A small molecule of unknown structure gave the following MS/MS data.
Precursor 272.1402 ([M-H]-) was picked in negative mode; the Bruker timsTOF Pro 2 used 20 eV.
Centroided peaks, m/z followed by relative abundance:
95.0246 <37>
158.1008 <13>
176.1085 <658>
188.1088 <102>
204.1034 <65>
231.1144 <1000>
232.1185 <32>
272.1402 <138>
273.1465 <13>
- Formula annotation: C15H19N3O2
- Predicted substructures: amide; benzene ring
- State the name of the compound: 4-tert-butyl-N-[(3-methyl-1,2,4-oxadiazol-5-yl)methyl]benzamide
- Molecular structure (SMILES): Cc1noc(CNC(=O)c2ccc(C(C)(C)C)cc2)n1
